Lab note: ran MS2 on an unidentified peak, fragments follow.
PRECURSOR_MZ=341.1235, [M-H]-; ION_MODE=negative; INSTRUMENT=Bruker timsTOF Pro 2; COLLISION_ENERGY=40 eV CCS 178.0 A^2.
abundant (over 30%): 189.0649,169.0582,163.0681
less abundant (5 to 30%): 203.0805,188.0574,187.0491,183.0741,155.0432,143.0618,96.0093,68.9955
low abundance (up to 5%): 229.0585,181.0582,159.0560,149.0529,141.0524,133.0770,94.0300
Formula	C15H17F3N4O2
Smiles	Cc1cc(CNC(=O)Cn2nc(C(F)(F)F)c3c2CCCC3)on1
